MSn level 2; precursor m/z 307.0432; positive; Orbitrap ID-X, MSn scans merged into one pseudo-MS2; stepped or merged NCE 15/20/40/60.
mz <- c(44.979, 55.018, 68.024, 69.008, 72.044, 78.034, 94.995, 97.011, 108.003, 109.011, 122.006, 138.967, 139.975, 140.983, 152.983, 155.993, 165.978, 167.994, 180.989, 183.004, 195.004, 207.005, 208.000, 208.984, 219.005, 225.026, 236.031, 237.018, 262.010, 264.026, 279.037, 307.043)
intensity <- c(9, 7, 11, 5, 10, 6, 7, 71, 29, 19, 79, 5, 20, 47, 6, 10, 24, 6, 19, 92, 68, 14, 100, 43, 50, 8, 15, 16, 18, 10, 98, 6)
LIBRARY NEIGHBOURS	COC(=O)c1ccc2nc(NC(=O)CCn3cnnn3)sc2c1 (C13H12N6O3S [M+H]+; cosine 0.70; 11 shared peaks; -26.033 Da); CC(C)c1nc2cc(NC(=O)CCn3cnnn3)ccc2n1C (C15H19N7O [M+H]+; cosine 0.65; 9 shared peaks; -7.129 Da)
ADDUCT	[M+H]+
NEUTRAL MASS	306.0358
CANDIDATE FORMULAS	C12H16Cl2N2OS (-0.4 ppm), C11H10N6OS2 (+0.6 ppm), C9H19ClO5S2 (-1.0 ppm), C14H9F2N2O2P (-3.4 ppm); 39 CHNOPSFCl formulas within 5 ppm
FORMULA	C11H10N6OS2
FRAGMENTS	219.005 C10H7N2S2+, 195.004 C8H7N2S2+, 183.004 C7H7N2S2+
SMILES	O=C(CCn1cnnn1)Nc1nc(-c2cccs2)cs1
